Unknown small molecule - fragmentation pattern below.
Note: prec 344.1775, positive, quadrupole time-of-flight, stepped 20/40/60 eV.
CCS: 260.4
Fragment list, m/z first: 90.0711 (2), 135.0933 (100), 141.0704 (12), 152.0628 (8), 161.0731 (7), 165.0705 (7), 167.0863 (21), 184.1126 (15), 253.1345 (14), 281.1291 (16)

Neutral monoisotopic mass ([M+H]+): 344.1775 - 1.0073 = 343.1702 Da
Of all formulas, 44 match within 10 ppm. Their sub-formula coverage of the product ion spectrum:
C12H22FN9S -0.2 ppm, 100%
C19H22FN3O2 +1.8 ppm, 100%
C9H20F3N9O2 +3.0 ppm, 100%
C9H23F2N9OS -3.5 ppm, 100%
C12H19F2N9O +6.3 ppm, 97%
The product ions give C19H22FN3O2 and C12H22FN9S the same support; formula: C19H22FN3O2 (+1.8 ppm, RDBE 10).
Key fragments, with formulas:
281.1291 C17H17N2O2+, loss of C2H6FN
184.1126 C13H14N+, loss of C6H9FN2O2
161.0731 C6H10FN2O2+, loss of C13H13N
152.0628 C7H7FN3+, loss of C12H16O2
141.0704 C11H9+, loss of C8H14FN3O2
135.0933 C5H12FN2O+, loss of C14H11NO
Here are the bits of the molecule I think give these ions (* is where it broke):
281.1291 *C(=O)C(C)NC(=O)NC1CC1c1ccc2ccccc2c1
184.1126 *NC1CC1c1ccc2ccccc2c1
161.0731 *C(=O)NC(C)C(=O)NCCF
141.0704 *C(*)c1ccc2ccccc2c1
Pretty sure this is C(=O)(NC(C)C(=O)NCCF)NC1CC1c1ccc2ccccc2c1 - formula checks out as C19H22FN3O2.
